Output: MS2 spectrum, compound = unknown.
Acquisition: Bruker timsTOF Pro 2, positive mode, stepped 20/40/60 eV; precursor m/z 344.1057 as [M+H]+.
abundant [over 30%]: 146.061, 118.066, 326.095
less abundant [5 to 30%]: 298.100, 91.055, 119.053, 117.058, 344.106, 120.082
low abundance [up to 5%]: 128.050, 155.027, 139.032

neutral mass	343.0975
precursor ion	C19H19ClNO3+
fragments	326.095 C19H17ClNO2+; 146.061 C9H8NO+; 118.066 C8H8N+
neutral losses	H2O (water) to 326.095
diagnostic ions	91.055 = benzyl/tropylium
formula	C19H18ClNO3
rdbe	11
groups	carboxylic acid, amide, benzene ring, aryl chloride
smiles	CC(CC(=O)N1Cc2ccccc2C1)(C(=O)O)c1ccc(Cl)cc1
name	2-(4-chlorophenyl)-4-(2,3-dihydro-1H-isoindol-2-yl)-2-methyl-4-oxobutanoic acid
